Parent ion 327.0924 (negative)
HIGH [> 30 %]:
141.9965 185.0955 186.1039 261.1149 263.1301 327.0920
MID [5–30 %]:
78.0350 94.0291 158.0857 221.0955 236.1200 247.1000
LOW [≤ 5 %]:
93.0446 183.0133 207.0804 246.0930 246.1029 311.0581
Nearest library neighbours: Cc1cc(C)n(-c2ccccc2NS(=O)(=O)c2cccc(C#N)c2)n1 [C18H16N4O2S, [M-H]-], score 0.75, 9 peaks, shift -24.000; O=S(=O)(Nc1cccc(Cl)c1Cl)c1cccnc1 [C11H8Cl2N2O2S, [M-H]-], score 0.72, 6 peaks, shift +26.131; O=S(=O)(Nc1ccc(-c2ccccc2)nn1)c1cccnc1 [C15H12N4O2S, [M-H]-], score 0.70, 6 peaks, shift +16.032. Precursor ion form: [M-H]-. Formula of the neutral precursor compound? C16H16N4O2S. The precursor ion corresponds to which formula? C16H15N4O2S-. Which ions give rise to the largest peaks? 186.1039 C11H12N3-; 158.0857 C10H10N2-; 141.9965 C5H4NO2S-; 78.0350 C5H4N-. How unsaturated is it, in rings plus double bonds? 11. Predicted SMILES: Cc1nc(-c2cccc(NS(=O)(=O)c3cccnc3)c2)[nH]c1C. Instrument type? Bruker timsTOF Pro 2. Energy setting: 40 eV. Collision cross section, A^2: 182.6.
